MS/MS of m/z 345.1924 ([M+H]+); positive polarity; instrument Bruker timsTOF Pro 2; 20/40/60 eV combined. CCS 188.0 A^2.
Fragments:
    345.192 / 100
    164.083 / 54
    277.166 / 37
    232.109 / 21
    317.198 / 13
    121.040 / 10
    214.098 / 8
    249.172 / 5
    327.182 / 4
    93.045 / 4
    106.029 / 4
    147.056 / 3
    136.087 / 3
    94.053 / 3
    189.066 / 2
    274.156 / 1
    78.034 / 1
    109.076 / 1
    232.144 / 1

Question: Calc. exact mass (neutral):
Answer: 344.1848
Question: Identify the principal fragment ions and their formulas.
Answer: 317.198 C17H25N4O2+; 277.166 C14H21N4O2+; 232.109 C12H14N3O2+; 164.083 C8H10N3O+; 121.040 C6H5N2O+
Question: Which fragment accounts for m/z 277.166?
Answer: C14H21N4O2+
Question: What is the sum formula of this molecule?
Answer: C18H24N4O3
Question: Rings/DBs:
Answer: 9
Question: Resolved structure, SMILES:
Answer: CC(C)CC1C(=O)NCCN1C(=O)c1ccnc(NC(=O)C2CC2)c1
